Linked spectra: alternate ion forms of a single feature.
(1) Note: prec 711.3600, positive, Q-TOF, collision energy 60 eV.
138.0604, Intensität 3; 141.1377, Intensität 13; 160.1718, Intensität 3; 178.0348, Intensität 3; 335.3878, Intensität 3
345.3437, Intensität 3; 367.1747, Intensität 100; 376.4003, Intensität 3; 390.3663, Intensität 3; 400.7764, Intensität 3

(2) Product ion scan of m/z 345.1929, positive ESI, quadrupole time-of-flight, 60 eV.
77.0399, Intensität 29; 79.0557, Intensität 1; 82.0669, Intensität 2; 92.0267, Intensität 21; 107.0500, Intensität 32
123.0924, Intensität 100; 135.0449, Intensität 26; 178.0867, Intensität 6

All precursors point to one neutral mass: 344.1854 from 711.3600 as [2M+Na]+, 344.1856 from 345.1929 as [M+H]+.
Question: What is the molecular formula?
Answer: C18H24N4O3
Question: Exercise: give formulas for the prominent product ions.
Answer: from the [M+H]+ precursor, 178.0867 C10H12NO2+; 135.0449 C8H7O2+; 123.0924 C7H11N2+; 107.0500 C7H7O+; 77.0399 C6H5+
Question: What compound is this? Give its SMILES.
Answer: c1ccc(OC)cc1C(=O)NCCNC(=O)Cc1c(C)nn(C)c1C
